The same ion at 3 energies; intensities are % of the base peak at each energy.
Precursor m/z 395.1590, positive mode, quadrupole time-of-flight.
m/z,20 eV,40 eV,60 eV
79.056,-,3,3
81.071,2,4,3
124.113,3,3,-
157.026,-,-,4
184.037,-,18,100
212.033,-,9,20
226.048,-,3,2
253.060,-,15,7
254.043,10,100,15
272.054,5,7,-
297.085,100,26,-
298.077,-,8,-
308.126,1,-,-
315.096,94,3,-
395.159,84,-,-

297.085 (C14H12F3N2O2+) dominates at low energy and 184.037 (C9H5F3N+) at high energy.
So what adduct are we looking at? [M+H]+
MS2 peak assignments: 315.096 C14H14F3N2O3+, 297.085 C14H12F3N2O2+, 254.043 C12H7F3NO2+, 253.060 C12H8F3N2O+, 212.033 C10H5F3NO+, 184.037 C9H5F3N+
Predicted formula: C20H21F3N2O3
Write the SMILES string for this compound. C1CCCC12CN(C(=O)c1nc(-c3cccc(C(F)(F)F)c3)oc1C)CCO2
